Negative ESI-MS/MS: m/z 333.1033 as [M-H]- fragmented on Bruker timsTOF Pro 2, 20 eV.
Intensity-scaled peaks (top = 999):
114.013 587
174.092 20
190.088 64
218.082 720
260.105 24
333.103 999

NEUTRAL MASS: 334.1100
PRECURSOR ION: C15H17N4O3S-
FORMULA: C15H18N4O3S
SMILES: COc1ccc(C(=O)NCCCC(=O)Nc2nnc(C)s2)cc1
